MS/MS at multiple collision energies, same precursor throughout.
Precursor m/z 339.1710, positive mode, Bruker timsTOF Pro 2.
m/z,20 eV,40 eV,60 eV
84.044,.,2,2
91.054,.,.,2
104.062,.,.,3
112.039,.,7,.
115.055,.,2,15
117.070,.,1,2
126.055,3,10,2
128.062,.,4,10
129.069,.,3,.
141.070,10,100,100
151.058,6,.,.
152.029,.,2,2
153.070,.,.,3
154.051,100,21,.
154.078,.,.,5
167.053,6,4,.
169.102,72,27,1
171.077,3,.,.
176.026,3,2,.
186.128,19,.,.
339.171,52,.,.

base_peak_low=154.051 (C7H8NO3+); base_peak_high=141.070 (C11H9+)
Precursor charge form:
[M+H]+
What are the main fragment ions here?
186.128 C13H16N+, 169.102 C13H13+, 154.051 C7H8NO3+, 141.070 C11H9+, 128.062 C10H8+, 126.055 C6H8NO2+
What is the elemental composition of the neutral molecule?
C20H22N2O3
Any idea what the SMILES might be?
CC(Cc1ccc2ccccc2c1)NC(=O)CCN1C(=O)CCC1=O
